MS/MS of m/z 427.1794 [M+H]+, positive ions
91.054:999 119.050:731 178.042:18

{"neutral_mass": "426.1710", "candidate_formulas": "C25H22F4N2 (+0.5 ppm), C18H31FO8S (-0.6 ppm), C24H27ClN2O3 (+2.6 ppm), C17H29F6O3P (-8.7 ppm); 168 CHNOPSFCl formulas within 10 ppm", "formula": "C24H27ClN2O3", "fragments": "119.050 C8H7O+, 91.054 C7H7+", "rdbe": "12", "groups": "ester, amide, methoxy, tertiary amine, benzene ring, pyrrolidine, aryl chloride", "smiles": "COC(=O)C1CN(C(=O)c2cccc(CN3CCCC3)c2)CC1c1ccc(Cl)cc1", "instrument": "Bruker timsTOF Pro 2", "collision_energy": "60 eV", "ccs": "204.5"}
